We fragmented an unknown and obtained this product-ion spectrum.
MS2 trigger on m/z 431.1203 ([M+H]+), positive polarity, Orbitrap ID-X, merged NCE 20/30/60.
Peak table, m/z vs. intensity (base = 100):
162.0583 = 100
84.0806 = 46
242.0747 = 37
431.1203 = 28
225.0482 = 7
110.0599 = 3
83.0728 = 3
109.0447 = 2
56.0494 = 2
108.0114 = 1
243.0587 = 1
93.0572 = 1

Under [M+H]+, neutral M equals 431.1203 - 1.0073 = 430.1130 Da.
Taking C20H22N4O3S2 from the 136 candidates at 5 ppm (-0.7 ppm error, RDBE 12).
Formulas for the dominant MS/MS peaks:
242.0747 C13H12N3S+, loss of C7H11NO3S
225.0482 C13H9N2S+, loss of C7H14N2O3S
162.0583 C6H12NO2S+, loss of C14H11N3OS
110.0599 C6H8NO+, loss of C14H15N3O2S2
84.0806 C5H10N+, loss of C15H13N3O3S2; tetrahydropyridinium (piperidine type)
83.0728 C5H9N+, loss of C15H14N3O3S2
Annotation: CS(=O)(=O)N1CCCCC1C(=O)N(Cc1ccccn1)c1nc2ccccc2s1, C20H22N4O3S2
